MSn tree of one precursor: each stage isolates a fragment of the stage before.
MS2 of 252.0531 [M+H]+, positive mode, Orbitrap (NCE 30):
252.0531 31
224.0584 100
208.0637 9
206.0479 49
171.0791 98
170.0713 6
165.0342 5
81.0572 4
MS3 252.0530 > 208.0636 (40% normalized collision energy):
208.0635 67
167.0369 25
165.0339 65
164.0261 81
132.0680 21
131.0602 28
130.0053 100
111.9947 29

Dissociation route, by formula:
C11H11ClN3O2+ -(CO2)-> C10H11ClN3+
Identify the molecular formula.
C11H10ClN3O2
Q: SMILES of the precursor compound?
Cc1cc(C)n(-c2ccc(Cl)c(C(=O)O)n2)n1
